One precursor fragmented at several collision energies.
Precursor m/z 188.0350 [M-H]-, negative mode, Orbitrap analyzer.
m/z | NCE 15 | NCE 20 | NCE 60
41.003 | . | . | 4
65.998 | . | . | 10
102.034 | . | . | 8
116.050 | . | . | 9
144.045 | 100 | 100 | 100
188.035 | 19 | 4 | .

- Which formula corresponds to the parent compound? C10H7NO3
- Chemical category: Quinoline carboxylic acids
- What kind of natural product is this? Alkaloids > Anthranilic acid alkaloids > Acridone alkaloids
- Which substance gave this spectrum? kynurenic acid
- What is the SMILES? O=C(O)c1cc(=O)c2ccccc2[nH]1
